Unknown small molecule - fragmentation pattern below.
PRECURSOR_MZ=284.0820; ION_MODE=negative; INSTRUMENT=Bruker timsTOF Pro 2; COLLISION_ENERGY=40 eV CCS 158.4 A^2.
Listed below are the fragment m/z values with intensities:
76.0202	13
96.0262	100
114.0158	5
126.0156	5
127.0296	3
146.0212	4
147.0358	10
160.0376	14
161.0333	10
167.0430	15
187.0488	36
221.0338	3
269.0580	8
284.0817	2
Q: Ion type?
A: [M-H]-
Q: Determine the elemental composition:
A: C13H11F4N3
Q: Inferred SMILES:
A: Fc1cncc(C(C)Nc2ccc(C(F)(F)F)cn2)c1
